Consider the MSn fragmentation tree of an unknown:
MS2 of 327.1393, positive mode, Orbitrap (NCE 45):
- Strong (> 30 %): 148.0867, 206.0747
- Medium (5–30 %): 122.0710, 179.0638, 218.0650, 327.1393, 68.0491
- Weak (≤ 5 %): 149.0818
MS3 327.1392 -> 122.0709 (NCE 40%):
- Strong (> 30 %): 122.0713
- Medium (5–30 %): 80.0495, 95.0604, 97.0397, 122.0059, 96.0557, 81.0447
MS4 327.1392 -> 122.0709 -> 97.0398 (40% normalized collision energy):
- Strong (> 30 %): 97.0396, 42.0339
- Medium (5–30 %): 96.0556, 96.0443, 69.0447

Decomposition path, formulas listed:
C16H19N6S+ -(C10H11N3S)-> C6H8N3+
1. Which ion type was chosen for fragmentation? [M+H]+
2. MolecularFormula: C16H18N6S
3. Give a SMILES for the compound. c1cnc(N2CCN(c3nc(CC)nc4sccc34)CC2)nc1
